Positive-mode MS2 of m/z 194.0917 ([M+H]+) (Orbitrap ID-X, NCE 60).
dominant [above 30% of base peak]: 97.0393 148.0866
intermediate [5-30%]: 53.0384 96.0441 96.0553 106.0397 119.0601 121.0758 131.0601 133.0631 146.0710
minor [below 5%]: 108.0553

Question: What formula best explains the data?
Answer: C9H11N3O2
Question: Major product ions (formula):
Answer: 148.0866 C8H10N3+; 146.0710 C8H8N3+; 133.0631 C7H7N3+
Question: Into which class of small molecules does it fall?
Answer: Carboxylic acids and derivatives
Question: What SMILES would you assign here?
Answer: O=C(O)C1CCCN1c1ncccn1
